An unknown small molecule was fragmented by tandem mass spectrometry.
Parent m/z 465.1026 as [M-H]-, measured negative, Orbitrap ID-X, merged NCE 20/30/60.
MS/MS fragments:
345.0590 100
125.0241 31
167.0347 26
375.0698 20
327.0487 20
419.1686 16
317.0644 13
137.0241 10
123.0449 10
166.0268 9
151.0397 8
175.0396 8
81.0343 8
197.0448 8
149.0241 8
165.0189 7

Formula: C21H22O12
Smiles: O=C1c2c(cc(O)c(C3OC(CO)C(O)C(O)C3O)c2O)OC(c2ccc(O)c(O)c2)C1O
Name: Ulmoside A
